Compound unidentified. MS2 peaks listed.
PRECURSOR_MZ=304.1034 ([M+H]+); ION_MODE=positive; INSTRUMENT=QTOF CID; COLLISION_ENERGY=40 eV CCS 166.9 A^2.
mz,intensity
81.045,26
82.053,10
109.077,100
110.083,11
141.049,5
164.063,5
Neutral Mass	303.0954
Precursor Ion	C14H15FN5S+
Fragments	164.063 C8H7FN3+; 141.049 C6H9N2S+; 109.077 C6H9N2+; 82.053 C4H6N2+; 81.045 C4H5N2+
Formula	C14H14FN5S
Smiles	CCn1ccnc1CSc1nnc(-c2ccccc2F)[nH]1
